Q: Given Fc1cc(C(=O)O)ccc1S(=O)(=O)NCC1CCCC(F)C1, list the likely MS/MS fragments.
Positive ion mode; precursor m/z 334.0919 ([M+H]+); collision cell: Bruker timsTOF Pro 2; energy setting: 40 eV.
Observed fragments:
67.0537 26 C5H7+
77.0391 76 C6H5+
79.0540 350 C6H7+
80.0637 38 C6H8+
83.0290 388 C5H4F+
93.0691 24 C7H9+
95.0874 999 C7H11+
121.0080 202 C7H2FO+
137.0234 24
139.0191 477 C7H4FO2+
202.9813 334 C7H4FO4S+
203.0939 21
Ion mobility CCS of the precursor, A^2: 244.9
